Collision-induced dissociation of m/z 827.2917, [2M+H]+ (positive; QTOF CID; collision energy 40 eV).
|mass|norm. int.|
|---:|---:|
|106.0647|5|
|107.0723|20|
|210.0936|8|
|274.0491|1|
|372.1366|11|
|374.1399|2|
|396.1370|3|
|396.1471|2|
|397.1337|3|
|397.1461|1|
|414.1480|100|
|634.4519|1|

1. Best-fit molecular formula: C21H23N3O4S
2. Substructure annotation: amide; lactam; aniline nitrogen; sulfonamide; benzene ring; pyrrolidine
3. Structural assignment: O=S(=O)(Nc1ccc(C)cc1)c1ccc(C(=O)N2C3CCC2CC(=O)NC3)cc1
